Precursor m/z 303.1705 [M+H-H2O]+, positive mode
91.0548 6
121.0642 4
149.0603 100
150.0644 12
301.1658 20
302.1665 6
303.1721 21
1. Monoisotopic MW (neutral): 320.1736
2. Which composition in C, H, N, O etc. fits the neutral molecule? C17H24N2O4
3. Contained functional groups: amide; alcohol; methoxy; benzene ring; piperidine
4. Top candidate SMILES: CNC(=O)CC1(O)CCCN(C(=O)c2ccc(C)c(OC)c2)C1
5. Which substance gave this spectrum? 2-[3-hydroxy-1-(3-methoxy-4-methylbenzoyl)piperidin-3-yl]-N-methylacetamide
6. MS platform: Bruker timsTOF Pro 2
7. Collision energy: 20 eV
8. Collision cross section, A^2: 172.7
